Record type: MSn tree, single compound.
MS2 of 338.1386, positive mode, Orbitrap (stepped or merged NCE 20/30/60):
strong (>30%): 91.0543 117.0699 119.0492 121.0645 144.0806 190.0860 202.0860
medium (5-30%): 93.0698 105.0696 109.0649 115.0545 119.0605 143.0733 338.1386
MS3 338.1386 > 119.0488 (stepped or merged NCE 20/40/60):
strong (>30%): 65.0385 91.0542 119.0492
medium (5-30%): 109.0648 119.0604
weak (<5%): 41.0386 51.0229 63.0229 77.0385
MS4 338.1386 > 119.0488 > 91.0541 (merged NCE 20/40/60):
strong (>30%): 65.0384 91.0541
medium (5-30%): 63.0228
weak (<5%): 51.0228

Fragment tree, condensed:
C20H20NO4+ -(C12H13NO3)-> C8H7O+ -(CO)-> C7H7+
1. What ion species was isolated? [M+H]+
2. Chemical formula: C20H19NO4
3. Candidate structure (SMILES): c1cc(C)ccc1-c1cc(COC(=O)COc2ccccc2C)no1
